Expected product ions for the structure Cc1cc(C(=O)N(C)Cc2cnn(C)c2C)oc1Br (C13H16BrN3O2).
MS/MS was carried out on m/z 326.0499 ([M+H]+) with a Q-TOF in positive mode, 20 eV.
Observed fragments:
326.0507 999 C13H17BrN3O2+
109.0766 897 C6H9N2+
186.9394 243 C6H4BrO2+
229.9819 140 C8H9BrNO2+
255.0132 55
122.0606 31 C7H8NO+
189.1028 27
176.0948 22
246.1253 21 C13H16N3O2+
